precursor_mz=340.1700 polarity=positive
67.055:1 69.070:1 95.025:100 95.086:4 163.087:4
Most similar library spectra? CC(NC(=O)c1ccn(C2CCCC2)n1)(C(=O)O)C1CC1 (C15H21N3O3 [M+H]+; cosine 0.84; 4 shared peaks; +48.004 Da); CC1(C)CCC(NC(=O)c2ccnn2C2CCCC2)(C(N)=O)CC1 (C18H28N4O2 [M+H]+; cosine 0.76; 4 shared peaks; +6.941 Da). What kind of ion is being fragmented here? [M+H]+. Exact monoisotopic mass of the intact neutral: 339.1617. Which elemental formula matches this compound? C16H25N3O3S. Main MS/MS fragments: 163.087 C9H11N2O+; 95.086 C7H11+; 95.025 C4H3N2O+. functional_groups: amide, sulfone, pyrazole. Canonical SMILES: CC1(C)CC(NC(=O)c2ccn(C3CCCC3)n2)CCS1(=O)=O. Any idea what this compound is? 1-cyclopentyl-N-(2,2-dimethyl-1,1-dioxo-1lambda6-thian-4-yl)-1H-pyrazole-3-carboxamide. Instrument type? Bruker timsTOF Pro 2. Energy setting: 60 eV. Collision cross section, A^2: 184.3.
